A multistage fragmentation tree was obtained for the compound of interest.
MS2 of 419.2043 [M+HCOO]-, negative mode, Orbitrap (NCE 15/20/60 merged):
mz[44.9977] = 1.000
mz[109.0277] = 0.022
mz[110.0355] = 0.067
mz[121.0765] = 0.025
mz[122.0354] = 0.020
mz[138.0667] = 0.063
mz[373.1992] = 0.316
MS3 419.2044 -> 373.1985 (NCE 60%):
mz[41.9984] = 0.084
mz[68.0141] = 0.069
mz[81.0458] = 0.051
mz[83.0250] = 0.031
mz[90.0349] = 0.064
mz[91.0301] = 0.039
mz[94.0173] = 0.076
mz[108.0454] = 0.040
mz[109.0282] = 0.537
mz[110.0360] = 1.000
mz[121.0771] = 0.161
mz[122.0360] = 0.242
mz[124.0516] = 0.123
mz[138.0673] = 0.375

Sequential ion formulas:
C19H27N6O5- -(CH2O2)-> C18H25N6O3-
Q: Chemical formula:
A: C18H26N6O3
Q: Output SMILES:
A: CCOc1cc(NCC2CC(=O)N(CCOC)C2c2cnn(C)c2)ncn1
